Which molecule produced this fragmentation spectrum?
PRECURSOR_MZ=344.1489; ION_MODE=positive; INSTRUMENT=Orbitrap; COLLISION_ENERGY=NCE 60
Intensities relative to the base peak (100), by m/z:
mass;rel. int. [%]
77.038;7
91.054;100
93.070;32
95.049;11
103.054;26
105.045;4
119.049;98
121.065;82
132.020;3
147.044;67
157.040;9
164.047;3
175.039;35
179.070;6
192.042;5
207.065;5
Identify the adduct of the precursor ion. [M+H]+
Q: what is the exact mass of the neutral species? 343.1420
Elemental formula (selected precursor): C19H22NO5+
Major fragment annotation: 175.039 C10H7O3+, 147.044 C9H7O2+, 121.065 C8H9O+, 119.049 C8H7O+, 91.054 C7H7+
Peak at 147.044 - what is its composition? C9H7O2+
m/z 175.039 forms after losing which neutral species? C9H15NO2
Which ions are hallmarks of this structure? 147.044 = coumaroyl acylium; 91.054 = benzyl/tropylium; 77.038 = phenyl
Assigned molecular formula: C19H21NO5
Rings/DBs: 10
Into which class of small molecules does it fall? Cinnamic acids and derivatives
Substructures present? amide, phenol, methoxy, benzene ring
Elucidated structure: COc1cc(C=CC(=O)NCCc2ccc(O)cc2)cc(OC)c1O
Compound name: N-Trans-Sinapoyltyramine
Has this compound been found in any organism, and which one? Raphanus sativus, Lindera glauca
